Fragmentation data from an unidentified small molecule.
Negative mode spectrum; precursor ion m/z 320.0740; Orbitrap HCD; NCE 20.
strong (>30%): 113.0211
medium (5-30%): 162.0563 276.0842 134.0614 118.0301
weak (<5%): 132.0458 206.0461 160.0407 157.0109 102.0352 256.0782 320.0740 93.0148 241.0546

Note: [M-H]- assumed; M = 320.0740 + 1.0073 = 321.0813 Da.
Q: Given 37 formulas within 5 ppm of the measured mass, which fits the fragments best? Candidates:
C16H13F2NO4 0.0 ppm, 100%
C9H13F2N7O2S -2.1 ppm, 100%
C11H14ClF2N5O2 +2.7 ppm, 100%
Tie-break: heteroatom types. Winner C16H13F2NO4 (0.0 ppm, RDBE 10); runner-up C9H13F2N7O2S needs more element kinds.
Annotated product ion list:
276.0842 C15H12F2NO2-, loss of carbon dioxide (CO2)
162.0563 C9H8NO2-, loss of C7H4F2O2
134.0614 C8H8NO-, loss of C8H4F2O3
118.0301 C7H4NO-, loss of C9H8F2O3
113.0211 C6H3F2-, loss of C10H9NO4
Fragment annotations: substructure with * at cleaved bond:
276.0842 *c1ccc(CNC(=O)c2cc(F)ccc2F)cc1OC
134.0614 *NCc1ccc(*)c(OC)c1
113.0211 *c1cc(F)ccc1F
Best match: 4-{[(2,5-difluorophenyl)formamido]methyl}-2-methoxybenzoic acid (C16H13F2NO4), SMILES c1(C(=O)O)ccc(CNC(=O)c2cc(F)ccc2F)cc1OC
